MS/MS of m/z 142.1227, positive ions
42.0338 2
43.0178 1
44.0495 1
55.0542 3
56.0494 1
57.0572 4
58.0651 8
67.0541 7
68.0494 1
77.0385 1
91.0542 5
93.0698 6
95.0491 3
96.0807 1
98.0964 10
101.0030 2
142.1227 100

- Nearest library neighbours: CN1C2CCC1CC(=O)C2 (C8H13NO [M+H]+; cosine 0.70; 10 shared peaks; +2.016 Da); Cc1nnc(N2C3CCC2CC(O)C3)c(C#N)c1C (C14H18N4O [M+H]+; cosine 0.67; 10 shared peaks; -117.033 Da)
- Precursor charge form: [M+H]+
- Monoisotopic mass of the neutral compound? 141.1154
- Formulas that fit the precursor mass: C8H15NO (+0.4 ppm)
- Molecular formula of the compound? C8H15NO
- Calculated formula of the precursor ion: C8H16NO+
- Biosynthetic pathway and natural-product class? Alkaloids / Ornithine alkaloids
- Suggested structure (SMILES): CN1C2CCC1CC(O)C2
- Proper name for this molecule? Tropine
- Producer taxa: Duboisia myoporoides, Datura inoxia, Hyoscyamus albus, Datura stramonium and 23 more
- Which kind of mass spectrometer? Orbitrap ID-X
- Energy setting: stepped or merged NCE 20/60
